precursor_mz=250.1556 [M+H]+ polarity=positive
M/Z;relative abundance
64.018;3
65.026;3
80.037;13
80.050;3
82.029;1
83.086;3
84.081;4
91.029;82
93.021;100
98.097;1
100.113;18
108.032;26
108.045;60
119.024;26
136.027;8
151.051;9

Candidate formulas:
C10H20FN3O3 (-2.2 ppm), C13H19N3O2 (+2.4 ppm), C11H24NO3P (-4.2 ppm), C8H20ClN7 (+5.8 ppm); 5 CHNOPSFCl formulas within 10 ppm
Elemental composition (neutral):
C13H19N3O2
Substructure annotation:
methoxy, urea, pyridine, piperidine
Which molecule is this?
N-(6-methoxypyridin-2-yl)-4-methylpiperidine-1-carboxamide
In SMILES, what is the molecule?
COc1cccc(NC(=O)N2CCC(C)CC2)n1
MS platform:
Bruker timsTOF Pro 2
Collision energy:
60 eV
CCS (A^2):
158.3
